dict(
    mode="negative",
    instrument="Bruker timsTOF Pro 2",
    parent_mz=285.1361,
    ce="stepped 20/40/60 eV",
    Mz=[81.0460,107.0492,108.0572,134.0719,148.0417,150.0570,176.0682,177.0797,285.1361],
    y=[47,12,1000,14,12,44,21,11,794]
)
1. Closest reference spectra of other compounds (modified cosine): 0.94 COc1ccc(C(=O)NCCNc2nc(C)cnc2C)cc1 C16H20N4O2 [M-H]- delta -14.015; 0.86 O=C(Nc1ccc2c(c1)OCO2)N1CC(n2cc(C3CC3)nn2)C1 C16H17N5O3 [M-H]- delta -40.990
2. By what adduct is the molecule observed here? [M-H]-
3. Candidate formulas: C15H18N4O2 (+1.4 ppm), C9H24Cl2N6 (-2.0 ppm), C11H23FO7 (+2.1 ppm), C15H26OS2 (+3.0 ppm), C9H20F2N4O4 (-6.6 ppm); 24 CHNOPSFCl formulas within 10 ppm
4. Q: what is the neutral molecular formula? C15H18N4O2
5. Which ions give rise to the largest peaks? 150.0570 C8H8NO2-, 108.0572 C5H6N3-, 81.0460 C4H5N2-
6. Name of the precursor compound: 3-methoxy-N-{2-[(6-methylpyrazin-2-yl)amino]ethyl}benzamide
7. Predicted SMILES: COc1cccc(C(=O)NCCNc2cncc(C)n2)c1
